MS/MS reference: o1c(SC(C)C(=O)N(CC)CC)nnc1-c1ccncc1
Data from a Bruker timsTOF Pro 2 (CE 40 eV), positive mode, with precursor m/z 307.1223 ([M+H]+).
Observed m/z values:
No.,Ion m/z,norm. int.
1,72.081,92
2,74.097,5
3,78.034,8
4,79.042,24
5,80.050,4
6,100.076,8
7,100.113,67
8,104.053,8
9,105.045,100
10,106.029,24
11,121.040,43
12,122.048,78
13,123.014,14
14,128.108,9
15,160.079,13
16,180.023,31
CCS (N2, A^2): 179.9
